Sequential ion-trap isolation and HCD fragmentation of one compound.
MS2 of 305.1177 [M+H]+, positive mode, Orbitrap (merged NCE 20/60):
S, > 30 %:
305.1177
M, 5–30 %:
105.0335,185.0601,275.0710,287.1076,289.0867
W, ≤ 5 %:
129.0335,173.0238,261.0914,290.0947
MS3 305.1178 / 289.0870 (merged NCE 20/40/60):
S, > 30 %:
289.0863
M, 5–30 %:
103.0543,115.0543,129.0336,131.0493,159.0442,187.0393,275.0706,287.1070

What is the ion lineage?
C20H17O3+, minus CH4 gives C19H13O3+
What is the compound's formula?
C20H16O3
Give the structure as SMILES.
CC1(C)C=Cc2c(ccc3c(=O)cc(-c4ccccc4)oc23)O1
Name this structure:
8,8-Dimethyl-2-phenyl-4H,8H-benzo(1,2-b:3,4-b')dipyran-4-one
Natural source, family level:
Fabaceae
